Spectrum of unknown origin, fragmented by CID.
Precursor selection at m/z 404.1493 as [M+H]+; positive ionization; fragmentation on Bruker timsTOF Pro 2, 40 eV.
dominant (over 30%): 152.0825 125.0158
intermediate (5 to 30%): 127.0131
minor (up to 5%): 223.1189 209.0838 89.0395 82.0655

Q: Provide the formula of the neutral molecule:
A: C19H22ClN5O3
Q: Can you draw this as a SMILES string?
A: O=C(Cn1nc2n(c1=O)CCCC2)N1CCN(Cc2ccc(Cl)cc2)C(=O)C1
